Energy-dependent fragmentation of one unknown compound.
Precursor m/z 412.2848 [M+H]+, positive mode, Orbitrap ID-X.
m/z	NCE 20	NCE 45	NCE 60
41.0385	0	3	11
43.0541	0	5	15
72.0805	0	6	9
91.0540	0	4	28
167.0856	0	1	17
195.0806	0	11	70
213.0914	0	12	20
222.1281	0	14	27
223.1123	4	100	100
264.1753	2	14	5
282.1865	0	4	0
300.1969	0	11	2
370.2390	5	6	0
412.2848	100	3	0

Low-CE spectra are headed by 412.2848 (C26H38NO3+); high-CE spectra are headed by 223.1123 (C16H15O+).
Q: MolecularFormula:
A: C26H37NO3
Q: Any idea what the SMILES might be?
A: CC(C)C(=O)Oc1ccc(CO)cc1C(CCN(C(C)C)C(C)C)c1ccccc1
Q: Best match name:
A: Fesoterodine
